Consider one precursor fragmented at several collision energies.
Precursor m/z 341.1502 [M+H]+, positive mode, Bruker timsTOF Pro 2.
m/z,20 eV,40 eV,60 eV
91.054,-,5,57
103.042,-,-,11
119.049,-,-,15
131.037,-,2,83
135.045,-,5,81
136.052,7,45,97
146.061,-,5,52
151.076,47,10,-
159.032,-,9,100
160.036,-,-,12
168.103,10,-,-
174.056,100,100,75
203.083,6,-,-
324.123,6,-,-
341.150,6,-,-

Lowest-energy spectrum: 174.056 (C10H8NO2+) on top. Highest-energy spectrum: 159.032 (C9H5NO2+) on top.
Which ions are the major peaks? 174.056 C10H8NO2+, 159.032 C9H5NO2+, 151.076 C9H11O2+, 146.061 C9H8NO+, 136.052 C8H8O2+, 135.045 C8H7O2+, 131.037 C8H5NO+, 119.049 C8H7O+. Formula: C19H20N2O4. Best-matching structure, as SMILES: COc1ccc2[nH]cc(C(=O)NCc3cccc(OC)c3OC)c2c1.
